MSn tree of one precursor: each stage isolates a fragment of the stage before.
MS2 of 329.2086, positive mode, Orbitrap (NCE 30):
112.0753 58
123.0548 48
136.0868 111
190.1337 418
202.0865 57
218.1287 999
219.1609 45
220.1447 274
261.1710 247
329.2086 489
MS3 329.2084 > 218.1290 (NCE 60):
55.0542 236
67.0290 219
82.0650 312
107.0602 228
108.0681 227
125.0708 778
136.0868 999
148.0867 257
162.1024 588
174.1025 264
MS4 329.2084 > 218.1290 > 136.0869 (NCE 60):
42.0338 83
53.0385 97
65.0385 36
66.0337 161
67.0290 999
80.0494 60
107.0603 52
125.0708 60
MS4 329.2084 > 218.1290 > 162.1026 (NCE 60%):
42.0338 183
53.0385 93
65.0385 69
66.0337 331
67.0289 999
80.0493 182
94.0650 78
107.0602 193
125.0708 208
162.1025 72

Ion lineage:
C17H25N6O+ -(C5H9N3)-> C12H16N3O+ -(C5H6O)-> C7H10N3+
C17H25N6O+ -(C5H9N3)-> C12H16N3O+ -(C3H4O)-> C9H12N3+
How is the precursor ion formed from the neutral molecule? [M+H]+
What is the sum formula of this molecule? C17H24N6O
Inferred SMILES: Cc1cc(C)nc(N2CCC(C(=O)NCCn3cccn3)CC2)n1
